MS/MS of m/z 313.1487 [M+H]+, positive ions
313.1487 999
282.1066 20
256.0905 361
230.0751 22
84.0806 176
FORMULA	C17H20N4S
FRAGMENTS	256.0905 C14H14N3S+; 84.0806 C5H10N+
CLASS	Organoheterocyclic compounds / Benzodiazepines
SMILES	Cc1cc2c(s1)Nc1ccccc1N=C2N1CCN(C)CC1
NAME	olanzapine
INSTRUMENT	Orbitrap ID-X
COLLISION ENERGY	NCE 20%
